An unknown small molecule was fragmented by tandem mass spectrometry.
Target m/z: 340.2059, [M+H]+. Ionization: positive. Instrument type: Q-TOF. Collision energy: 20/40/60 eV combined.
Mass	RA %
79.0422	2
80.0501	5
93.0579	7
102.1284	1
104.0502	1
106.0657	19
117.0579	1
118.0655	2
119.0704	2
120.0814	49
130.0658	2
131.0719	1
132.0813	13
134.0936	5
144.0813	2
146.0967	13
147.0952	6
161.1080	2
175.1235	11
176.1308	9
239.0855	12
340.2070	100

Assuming [M+H]+, subtracting the adduct gives 340.2059 - 1.0073 = 339.1986 Da for the neutral.
Formula: C17H29N3O2S, +1.7 ppm, RDBE 5 (one of 27 candidates at 10 ppm).
Fragment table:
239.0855 C11H15N2O2S+, loss of C6H15N
146.0967 C10H12N+, loss of C7H18N2O2S
132.0813 C9H10N+, loss of C8H20N2O2S
120.0814 C8H10N+, loss of C9H20N2O2S
106.0657 C7H8N+, loss of C10H22N2O2S
Annotation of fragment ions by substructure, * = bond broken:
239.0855 *S(=O)(=O)N1CCCC(c2ccncc2)CC1
Solution: N,N-dipropyl-4-(pyridin-4-yl)azepane-1-sulfonamide (C17H29N3O2S), SMILES CCCN(CCC)S(=O)(=O)N1CCCC(c2ccncc2)CC1.
